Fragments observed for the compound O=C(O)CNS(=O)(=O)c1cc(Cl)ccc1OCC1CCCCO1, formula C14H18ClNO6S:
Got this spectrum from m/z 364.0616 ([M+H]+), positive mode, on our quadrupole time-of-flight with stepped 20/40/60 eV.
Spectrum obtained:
S [>30%]: 81.070 [C6H9+]
M [5-30%]: 79.055 [C6H7+], 99.081 [C6H11O+], 142.990, 289.030 [C12H14ClO4S+], 190.957 [C6H4ClO3S+], 246.983 [C9H8ClO4S+], 307.040, 77.039 [C6H5+]
W [<5%]: 114.995, 99.000 [C5H4Cl+], 318.057 [C13H17ClNO4S+], 364.062 [C14H19ClNO6S+], 97.065 [C6H9O+], 165.011 [C9H6ClO+]
